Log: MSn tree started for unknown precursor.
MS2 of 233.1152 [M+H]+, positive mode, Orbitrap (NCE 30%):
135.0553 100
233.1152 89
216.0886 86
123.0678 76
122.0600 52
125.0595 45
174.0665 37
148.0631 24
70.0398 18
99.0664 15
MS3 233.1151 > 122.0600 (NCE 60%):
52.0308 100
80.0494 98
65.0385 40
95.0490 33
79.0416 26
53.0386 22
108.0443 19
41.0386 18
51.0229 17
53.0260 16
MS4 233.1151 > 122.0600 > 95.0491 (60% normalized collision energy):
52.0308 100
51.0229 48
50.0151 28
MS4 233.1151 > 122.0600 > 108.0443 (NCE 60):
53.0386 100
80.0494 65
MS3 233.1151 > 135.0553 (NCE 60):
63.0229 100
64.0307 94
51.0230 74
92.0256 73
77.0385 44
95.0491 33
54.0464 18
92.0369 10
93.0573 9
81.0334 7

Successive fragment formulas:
C10H13N6O+ -(C3H6N4)-> C7H7N2O+
Question: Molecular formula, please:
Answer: C10H12N6O
Question: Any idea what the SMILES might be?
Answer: COc1ccc(N=Nc2c(N)n[nH]c2N)cc1
